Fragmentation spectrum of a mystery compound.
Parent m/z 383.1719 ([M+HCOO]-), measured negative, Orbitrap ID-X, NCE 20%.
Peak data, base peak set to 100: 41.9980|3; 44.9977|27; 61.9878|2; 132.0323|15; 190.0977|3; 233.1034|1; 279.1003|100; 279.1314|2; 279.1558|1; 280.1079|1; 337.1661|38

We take [M+HCOO]-, so the intact neutral weighs 383.1719 - 44.9982 = 338.1737 Da.
There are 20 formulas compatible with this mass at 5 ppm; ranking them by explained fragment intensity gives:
C12H19FN10O +2.8 ppm, 100%
C19H22N4O2 -1.7 ppm, 98%
C12H27FN6S2 +4.2 ppm, 97%
C11H26N6O4S +0.2 ppm, 91%
C14H22F4N4O +2.1 ppm, 91%
Fragment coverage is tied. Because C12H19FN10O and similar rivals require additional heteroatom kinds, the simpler C19H22N4O2 is chosen (-1.7 ppm; RDBE 11).
Annotated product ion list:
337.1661 C19H21N4O2-, loss of formic acid from the adduct (CH2O2)
132.0323 C7H4N2O-, loss of C13H19N2O3
Conclusion: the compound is CN(C)Cc1noc2ccc(NC(=O)NCCc3ccccc3)cc12, formula C19H22N4O2.
